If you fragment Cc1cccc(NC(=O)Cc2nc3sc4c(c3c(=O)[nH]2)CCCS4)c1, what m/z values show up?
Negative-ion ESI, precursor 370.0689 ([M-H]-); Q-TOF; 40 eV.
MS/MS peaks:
* 160.0222 [2.6]
* 168.9660 [19.5]
* 203.0290 [18.4] = C10H7N2OS-
* 208.9852 [100.0] = C8H5N2OS2-
* 237.0167 [18.5] = C10H9N2OS2-
